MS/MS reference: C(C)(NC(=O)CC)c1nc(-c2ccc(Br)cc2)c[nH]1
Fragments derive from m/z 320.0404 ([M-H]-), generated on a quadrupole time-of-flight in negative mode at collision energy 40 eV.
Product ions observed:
data <- data.frame(mz = c(72.0459, 78.9193, 246.9883, 264.0143),
  intensity = c(35, 46, 100, 6))
